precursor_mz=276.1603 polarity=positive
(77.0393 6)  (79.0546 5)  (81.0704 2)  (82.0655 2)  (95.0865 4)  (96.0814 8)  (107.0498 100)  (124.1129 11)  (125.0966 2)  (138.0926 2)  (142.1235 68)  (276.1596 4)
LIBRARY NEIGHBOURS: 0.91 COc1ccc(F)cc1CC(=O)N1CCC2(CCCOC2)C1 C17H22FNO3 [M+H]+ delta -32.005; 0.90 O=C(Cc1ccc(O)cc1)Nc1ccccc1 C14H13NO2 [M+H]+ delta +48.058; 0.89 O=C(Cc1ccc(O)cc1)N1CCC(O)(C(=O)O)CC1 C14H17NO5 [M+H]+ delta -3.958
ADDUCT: [M+H]+
FORMULA: C16H21NO3
FRAGMENTS: 142.1235 C8H16NO+, 124.1129 C8H14N+, 107.0498 C7H7O+, 96.0814 C6H10N+, 77.0393 C6H5+
SMILES: O=C(Cc1cccc(O)c1)N1CCC2(CCCOC2)C1
NAME: 2-(3-hydroxyphenyl)-1-{7-oxa-2-azaspiro[4.5]decan-2-yl}ethan-1-one
INSTRUMENT: Bruker timsTOF Pro 2
COLLISION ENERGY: 40 eV
